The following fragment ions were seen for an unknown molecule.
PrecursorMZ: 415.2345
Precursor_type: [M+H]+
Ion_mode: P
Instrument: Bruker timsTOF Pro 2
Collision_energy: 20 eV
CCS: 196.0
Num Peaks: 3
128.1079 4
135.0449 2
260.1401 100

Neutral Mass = 414.2267
Precursor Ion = C22H31N4O4+
Fragments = 260.1401 C14H18N3O2+; 128.1079 C7H14NO+
Formula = C22H30N4O4
Groups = amide, methoxy, benzene ring, piperidine
Smiles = CCC(C)C(NC(C)=O)C(=O)N1CCC(c2noc(-c3ccccc3OC)n2)CC1
Name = N-[(2S,3S)-1-{4-[5-(2-methoxyphenyl)-1,2,4-oxadiazol-3-yl]piperidin-1-yl}-3-methyl-1-oxopentan-2-yl]acetamide
